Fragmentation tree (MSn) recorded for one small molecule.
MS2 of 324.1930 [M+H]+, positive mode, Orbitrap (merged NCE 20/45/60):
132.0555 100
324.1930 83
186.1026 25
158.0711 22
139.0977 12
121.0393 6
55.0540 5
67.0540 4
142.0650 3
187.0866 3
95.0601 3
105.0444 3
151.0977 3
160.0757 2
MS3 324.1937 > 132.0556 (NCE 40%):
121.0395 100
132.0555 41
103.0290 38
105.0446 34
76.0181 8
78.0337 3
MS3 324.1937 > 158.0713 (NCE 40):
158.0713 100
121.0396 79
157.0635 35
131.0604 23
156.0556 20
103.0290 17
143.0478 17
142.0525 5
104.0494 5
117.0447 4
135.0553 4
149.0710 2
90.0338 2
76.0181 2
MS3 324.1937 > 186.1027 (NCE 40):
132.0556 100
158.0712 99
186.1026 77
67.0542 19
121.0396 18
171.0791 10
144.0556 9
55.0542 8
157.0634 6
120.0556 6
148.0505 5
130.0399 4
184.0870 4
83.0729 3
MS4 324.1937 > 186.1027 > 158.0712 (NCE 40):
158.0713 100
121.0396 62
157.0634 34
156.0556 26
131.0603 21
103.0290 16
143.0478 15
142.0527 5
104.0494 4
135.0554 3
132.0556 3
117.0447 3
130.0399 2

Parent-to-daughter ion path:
C17H22N7+ -(C10H16N4)-> C7H6N3+
C17H22N7+ -(C8H14N4)-> C9H8N3+
C17H22N7+ -(C6H10N4)-> C11H12N3+ -(C2H4)-> C9H8N3+
Which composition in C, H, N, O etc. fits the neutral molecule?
C17H21N7
Write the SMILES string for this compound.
CN(C)c1cc(NC2CCN(c3cc(C#N)ccn3)CC2)ncn1
